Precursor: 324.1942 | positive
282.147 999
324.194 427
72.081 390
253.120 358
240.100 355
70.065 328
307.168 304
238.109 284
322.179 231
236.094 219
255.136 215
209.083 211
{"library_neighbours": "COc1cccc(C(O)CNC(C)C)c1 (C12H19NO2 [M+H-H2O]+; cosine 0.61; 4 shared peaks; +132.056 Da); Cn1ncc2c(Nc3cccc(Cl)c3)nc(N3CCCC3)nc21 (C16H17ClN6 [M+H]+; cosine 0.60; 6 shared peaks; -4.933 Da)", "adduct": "[M+H]+", "neutral_mass": "323.1858", "formula": "C17H21N7", "precursor_ion": "C17H22N7+", "neutral_losses": "H3N (ammonia) to 307.168, C4H9N (pyrrolidine) to 253.120", "class": "Organoheterocyclic compounds > Diazanaphthalenes > Naphthyridines", "smiles": "N#Cc1c(N2CCCC2)nc(N)c2c(N)nc(N3CCCC3)cc12", "instrument": "Orbitrap ID-X", "collision_energy": "NCE 60%"}
